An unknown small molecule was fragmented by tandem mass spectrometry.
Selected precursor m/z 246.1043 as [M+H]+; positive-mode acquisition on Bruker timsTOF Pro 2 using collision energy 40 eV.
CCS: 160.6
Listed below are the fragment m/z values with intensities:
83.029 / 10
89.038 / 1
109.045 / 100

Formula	C13H12FN3O
Smiles	o1c(CC)nc(C#N)c1NCc1ccc(F)cc1
